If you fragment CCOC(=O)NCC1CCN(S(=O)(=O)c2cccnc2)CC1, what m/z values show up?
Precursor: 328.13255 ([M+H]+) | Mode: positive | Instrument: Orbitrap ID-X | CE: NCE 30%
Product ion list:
>30%: 139.08640 [C7H11N2O+] 239.08482 [C11H15N2O2S+] 282.09073 [C12H16N3O3S+]
5-30%: 96.08053 [C6H10N+] 144.01125 [C5H6NO2S+] 185.12833 [C9H17N2O2+]
<5%: 85.08845 [C5H11N+] 171.02211 [C6H7N2O2S+] 185.03773 [C7H9N2O2S+] 328.13086 [C14H22N3O4S+]
